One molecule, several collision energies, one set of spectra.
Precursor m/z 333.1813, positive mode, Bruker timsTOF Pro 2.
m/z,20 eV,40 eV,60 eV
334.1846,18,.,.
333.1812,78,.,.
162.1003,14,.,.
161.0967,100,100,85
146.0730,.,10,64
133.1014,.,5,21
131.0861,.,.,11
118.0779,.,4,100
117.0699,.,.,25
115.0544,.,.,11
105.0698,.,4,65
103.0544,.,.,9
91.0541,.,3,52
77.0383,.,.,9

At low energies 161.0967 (C11H13O+) dominates the spectrum; 118.0779 (C9H10+) does so at high energies.
ADDUCT: [M+H-H2O]+
FORMULA: C18H26N2O5
SMILES: N(C(=O)c1ccc(C(C)(C)C)cc1)C(C)C(=O)NC(C(=O)O)C(C)O
